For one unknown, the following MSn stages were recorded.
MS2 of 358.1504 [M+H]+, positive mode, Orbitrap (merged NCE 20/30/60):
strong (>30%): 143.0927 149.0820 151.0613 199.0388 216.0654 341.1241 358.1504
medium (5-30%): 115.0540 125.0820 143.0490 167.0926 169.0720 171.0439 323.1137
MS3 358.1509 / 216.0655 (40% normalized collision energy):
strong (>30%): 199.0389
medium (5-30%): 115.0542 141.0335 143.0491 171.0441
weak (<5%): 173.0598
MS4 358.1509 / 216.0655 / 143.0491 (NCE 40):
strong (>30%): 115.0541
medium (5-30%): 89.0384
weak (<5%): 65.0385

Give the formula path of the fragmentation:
C17H20N5O4+, minus C5H10N4O gives C12H10NO3+, minus C2H3NO2 gives C10H7O+
FORMULA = C17H19N5O4
SMILES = CC1=C(C(N)=O)C(c2ccc3c(c2)OCO3)n2nc(CCCO)nc2N1
